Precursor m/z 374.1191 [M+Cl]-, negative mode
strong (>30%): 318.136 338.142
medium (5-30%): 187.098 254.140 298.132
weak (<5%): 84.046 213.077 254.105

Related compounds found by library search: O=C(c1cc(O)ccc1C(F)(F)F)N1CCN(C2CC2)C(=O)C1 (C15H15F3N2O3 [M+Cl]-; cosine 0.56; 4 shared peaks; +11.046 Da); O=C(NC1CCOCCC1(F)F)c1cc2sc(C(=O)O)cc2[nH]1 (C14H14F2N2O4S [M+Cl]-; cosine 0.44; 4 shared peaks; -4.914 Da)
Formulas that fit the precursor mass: C15H19F2N5O2 (-2.9 ppm), C13H18F5N5 (+4.3 ppm), C13H24F2N3O3P (-7.8 ppm); 43 CHNOPSFCl formulas within 10 ppm
Predicted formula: C15H19F2N5O2
Proposed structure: Cc1cc(C)n(-c2ccc(NC(=O)N(CCO)CC(F)F)cn2)n1
Instrument: Bruker timsTOF Pro 2
Energy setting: stepped 20/40/60 eV
Collision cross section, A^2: 263.4
